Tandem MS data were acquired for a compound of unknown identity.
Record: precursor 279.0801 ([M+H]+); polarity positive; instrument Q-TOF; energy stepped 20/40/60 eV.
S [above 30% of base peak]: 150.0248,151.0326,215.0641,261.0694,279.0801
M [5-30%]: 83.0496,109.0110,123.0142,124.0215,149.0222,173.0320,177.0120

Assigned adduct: [M+H]+. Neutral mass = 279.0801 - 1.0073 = 278.0728 Da.
43 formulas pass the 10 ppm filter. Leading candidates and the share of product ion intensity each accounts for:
C13H14N2O3S +1.1 ppm, 96%
C12H16ClFO4 +2.5 ppm, 85%
C11H16FO5P +3.2 ppm, 85%
C10H12F2N2O5 +5.0 ppm, 91%
Most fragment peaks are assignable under C13H14N2O3S, so it is kept (+1.1 ppm, RDBE 8).
Working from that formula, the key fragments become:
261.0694 C13H13N2O2S+, loss of water (H2O)
215.0641 C12H11N2S+, loss of CH4O3
151.0326 C7H7N2S+, loss of C6H8O3
150.0248 C7H6N2S+, loss of C6H9O3
83.0496 C5H7O+, loss of C8H8N2O2S
The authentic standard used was 3-[(1,3-benzothiazol-2-yl)amino]-4-hydroxycyclopentane-1-carboxylic acid, C13H14N2O3S, SMILES C1C(C(=O)O)CC(O)C1Nc1nc2ccccc2s1.
